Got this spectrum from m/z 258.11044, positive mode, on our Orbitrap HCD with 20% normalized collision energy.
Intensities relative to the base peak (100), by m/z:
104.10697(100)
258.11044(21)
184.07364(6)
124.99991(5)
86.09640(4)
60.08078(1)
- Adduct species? [M]+
- Which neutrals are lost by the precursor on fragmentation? C3H6O2 (C3H6O2 (methyl acetate or propionic acid)) to 184.07364
- what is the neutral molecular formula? C8H21NO6P+
- Contained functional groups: alcohol; quaternary ammonium; phosphate
- Propose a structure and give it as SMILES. C[N+](C)(C)CCOP(=O)(O)OCC(O)CO
- Name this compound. Choline Alfoscerate
- Anyone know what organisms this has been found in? Homo sapiens, Caenorhabditis elegans
